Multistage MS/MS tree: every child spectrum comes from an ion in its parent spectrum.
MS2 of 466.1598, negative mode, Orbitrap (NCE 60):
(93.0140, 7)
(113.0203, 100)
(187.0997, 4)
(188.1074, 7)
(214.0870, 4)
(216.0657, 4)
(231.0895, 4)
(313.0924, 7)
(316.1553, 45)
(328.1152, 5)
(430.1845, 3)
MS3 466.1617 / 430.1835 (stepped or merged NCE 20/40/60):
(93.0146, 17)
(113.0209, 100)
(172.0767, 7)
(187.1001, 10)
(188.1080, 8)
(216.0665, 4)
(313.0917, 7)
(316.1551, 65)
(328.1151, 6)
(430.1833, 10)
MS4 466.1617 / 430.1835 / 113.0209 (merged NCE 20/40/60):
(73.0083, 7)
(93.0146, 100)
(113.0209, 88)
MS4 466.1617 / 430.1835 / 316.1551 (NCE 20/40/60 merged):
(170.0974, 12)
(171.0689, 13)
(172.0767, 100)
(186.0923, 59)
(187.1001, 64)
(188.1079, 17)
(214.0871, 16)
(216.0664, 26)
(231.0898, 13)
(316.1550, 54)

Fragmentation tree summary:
C24H27ClF2NO4-, minus ClH gives C24H26F2NO4-, minus C18H23NO4 gives C6H3F2-
C24H27ClF2NO4-, minus ClH gives C24H26F2NO4-, minus C6H4F2 gives C18H22NO4-
- Determine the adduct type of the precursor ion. [M+Cl]-
- Predicted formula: C24H27F2NO4
- What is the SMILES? C1COC(COC(=O)C2=C(C)NC3=C(C(=O)CC(C)(C)C3)C2c2ccc(F)c(F)c2)C1
